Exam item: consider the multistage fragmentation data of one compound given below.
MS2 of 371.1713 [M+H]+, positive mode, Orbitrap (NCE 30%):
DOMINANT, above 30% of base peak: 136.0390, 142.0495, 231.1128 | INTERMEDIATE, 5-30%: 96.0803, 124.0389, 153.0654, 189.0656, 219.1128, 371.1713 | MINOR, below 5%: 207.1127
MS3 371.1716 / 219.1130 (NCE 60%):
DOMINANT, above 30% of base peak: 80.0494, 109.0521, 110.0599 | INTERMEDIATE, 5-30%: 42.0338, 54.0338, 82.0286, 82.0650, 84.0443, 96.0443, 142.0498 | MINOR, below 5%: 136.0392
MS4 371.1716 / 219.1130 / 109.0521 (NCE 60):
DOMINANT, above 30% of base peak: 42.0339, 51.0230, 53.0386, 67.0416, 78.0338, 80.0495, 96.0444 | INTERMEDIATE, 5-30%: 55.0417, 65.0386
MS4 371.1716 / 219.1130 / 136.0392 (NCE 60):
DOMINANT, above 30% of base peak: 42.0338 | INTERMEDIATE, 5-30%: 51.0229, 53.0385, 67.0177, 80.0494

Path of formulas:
C19H23N4O4+, minus C7H8N2O2 gives C12H15N2O2+, minus C6H8NO gives C6H7NO+
C19H23N4O4+, minus C7H8N2O2 gives C12H15N2O2+, minus C5H9N gives C7H6NO2+
Formula	C19H22N4O4
Smiles	Cc1nc(C(=O)N2CC3(CCN(C(=O)c4ccn(C)c(=O)c4)C3)C2)c(C)o1
